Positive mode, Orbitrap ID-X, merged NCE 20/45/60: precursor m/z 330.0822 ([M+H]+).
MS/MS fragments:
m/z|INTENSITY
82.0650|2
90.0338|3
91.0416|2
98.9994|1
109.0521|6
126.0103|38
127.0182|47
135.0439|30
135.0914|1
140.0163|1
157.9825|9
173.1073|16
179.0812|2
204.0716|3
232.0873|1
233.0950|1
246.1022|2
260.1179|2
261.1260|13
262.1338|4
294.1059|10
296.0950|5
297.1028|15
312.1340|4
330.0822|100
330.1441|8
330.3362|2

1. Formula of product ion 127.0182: C6H6ClN+
2. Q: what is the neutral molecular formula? C17H16ClN3S
3. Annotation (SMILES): C1CCc2cc(C#N)c(SCc3ccc(Cl)nc3)nc2CC1
